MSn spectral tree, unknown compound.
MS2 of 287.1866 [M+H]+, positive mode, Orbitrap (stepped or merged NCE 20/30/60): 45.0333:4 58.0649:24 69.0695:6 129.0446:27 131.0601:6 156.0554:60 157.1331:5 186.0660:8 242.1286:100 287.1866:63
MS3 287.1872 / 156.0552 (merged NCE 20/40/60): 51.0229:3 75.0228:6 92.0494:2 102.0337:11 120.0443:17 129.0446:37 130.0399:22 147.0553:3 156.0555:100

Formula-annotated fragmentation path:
C16H23N4O+, minus C7H17NO gives C9H6N3+
formula	C16H22N4O
name	N-[1-(dimethylamino)-3-methylbutan-2-yl]phthalazine-1-carboxamide
smiles	CC(C)C(CN(C)C)NC(=O)c1nncc2ccccc12
